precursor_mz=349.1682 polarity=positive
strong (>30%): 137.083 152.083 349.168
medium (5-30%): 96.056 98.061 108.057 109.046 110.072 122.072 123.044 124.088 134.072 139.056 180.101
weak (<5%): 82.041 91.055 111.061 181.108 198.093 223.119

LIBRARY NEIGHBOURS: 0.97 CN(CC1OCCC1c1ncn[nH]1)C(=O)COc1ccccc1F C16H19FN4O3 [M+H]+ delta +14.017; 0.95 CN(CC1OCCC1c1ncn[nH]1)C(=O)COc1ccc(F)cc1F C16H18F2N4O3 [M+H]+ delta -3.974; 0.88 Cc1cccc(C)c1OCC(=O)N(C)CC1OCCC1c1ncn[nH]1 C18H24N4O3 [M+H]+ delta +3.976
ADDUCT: [M+H]+
CANDIDATE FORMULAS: C10H21FN10OS (+1.3 ppm), C17H21FN4O3 (+3.3 ppm), C25H20N2 (-5.0 ppm), C9H25FN6O5S (+5.2 ppm), C22H21FN2O (-8.2 ppm); 57 CHNOPSFCl formulas within 10 ppm
FORMULA: C17H21FN4O3
PRECURSOR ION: C17H22FN4O3+
FRAGMENTS: 180.101 C10H14NO2+; 139.056 C8H8FO+; 123.044 C7H7O2+; 109.046 C7H6F+; 98.061 C5H8NO+
DIAGNOSTIC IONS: 109.046 = fluorobenzyl
SMILES: Fc1ccc(C)cc1OCC(=O)N(C)CC1OCCC1c1ncn[nH]1
INSTRUMENT: Bruker timsTOF Pro 2
COLLISION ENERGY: stepped 20/40/60 eV
CCS: 180.7
